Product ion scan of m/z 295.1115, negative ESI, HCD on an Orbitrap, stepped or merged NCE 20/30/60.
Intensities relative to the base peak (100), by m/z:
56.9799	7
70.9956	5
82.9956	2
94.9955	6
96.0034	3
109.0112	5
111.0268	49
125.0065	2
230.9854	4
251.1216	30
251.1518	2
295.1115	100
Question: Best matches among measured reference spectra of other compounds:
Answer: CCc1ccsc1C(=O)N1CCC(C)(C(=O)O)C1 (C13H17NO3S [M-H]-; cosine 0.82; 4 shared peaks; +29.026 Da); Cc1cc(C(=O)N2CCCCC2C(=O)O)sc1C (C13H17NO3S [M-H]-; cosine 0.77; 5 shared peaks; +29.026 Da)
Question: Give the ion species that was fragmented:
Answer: [M-H]-
Question: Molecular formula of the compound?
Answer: C14H20N2O3S
Question: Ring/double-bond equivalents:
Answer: 6
Question: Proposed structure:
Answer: CCc1ccc(C(=O)N2CCCN(CC(=O)O)CC2)s1
